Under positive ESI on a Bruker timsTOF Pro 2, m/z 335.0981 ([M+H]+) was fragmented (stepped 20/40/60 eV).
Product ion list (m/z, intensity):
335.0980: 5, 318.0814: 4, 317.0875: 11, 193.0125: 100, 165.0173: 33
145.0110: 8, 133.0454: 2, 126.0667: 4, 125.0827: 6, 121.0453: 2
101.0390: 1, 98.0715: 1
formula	C15H15FN4O2S
smiles	Cc1c(C(=O)NC(CO)c2n[nH]c(C)n2)sc2cccc(F)c12
